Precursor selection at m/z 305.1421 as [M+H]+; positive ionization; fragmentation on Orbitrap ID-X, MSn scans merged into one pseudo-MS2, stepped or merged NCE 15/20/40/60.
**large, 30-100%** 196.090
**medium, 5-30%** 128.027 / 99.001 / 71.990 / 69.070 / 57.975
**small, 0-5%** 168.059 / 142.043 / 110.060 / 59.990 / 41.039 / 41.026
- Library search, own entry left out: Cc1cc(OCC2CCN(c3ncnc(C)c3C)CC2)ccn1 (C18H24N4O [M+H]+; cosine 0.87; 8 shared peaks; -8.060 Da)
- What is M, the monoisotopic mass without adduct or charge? 304.1358
- Elemental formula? C15H20N4OS
- Give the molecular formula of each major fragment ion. 196.090 C9H14N3S+; 128.027 C4H6N3S+; 99.001 C3H3N2S+; 69.070 C5H9+; 41.039 C3H5+
- In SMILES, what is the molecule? Cc1cc(OCC2CCN(c3nnc(C)s3)CC2)ccn1
